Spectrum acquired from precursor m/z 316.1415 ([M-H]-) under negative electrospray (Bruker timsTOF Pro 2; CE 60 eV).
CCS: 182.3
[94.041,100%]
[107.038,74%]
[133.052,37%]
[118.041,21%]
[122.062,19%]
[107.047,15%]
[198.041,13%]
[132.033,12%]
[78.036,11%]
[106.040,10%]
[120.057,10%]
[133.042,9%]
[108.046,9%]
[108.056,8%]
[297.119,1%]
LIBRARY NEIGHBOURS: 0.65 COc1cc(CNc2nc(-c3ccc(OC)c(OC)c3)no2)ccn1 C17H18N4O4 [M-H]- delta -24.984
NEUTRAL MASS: 317.1488
FORMULA: C15H19N5O3
SMILES: Cc1cc(C(=O)N2CC(OC)CC2c2ncn[nH]2)cc(OC)n1
NAME: 2-methoxy-4-[(2S,4R)-4-methoxy-2-(1H-1,2,4-triazol-5-yl)pyrrolidine-1-carbonyl]-6-methylpyridine
